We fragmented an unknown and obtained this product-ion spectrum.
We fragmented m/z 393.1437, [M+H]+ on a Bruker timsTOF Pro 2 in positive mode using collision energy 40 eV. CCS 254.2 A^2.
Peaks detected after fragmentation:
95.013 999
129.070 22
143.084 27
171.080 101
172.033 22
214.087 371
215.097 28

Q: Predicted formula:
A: C22H20N2O5
Q: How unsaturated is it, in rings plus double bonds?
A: 14
Q: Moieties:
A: amide; benzene ring; furan
Q: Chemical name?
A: (2S)-N-(2,3-dihydro-1,4-benzodioxin-6-yl)-2-[(furan-2-yl)formamido]-3-phenylpropanamide
Q: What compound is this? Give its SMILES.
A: O=C(NC(Cc1ccccc1)C(=O)Nc1ccc2c(c1)OCCO2)c1ccco1
